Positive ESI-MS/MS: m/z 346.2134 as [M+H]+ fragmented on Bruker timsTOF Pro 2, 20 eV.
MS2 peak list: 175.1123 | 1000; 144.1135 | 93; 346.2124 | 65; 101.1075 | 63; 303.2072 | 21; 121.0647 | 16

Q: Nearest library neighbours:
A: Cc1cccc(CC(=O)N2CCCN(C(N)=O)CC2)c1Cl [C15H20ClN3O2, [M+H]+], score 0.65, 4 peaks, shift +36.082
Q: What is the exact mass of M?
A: 345.2052
Q: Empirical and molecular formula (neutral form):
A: C19H27N3O3
Q: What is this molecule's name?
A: 4-[1-(4-methoxyphenyl)cyclopentanecarbonyl]-1,4-diazepane-1-carboxamide
Q: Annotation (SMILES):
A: COc1ccc(C2(C(=O)N3CCCN(C(N)=O)CC3)CCCC2)cc1
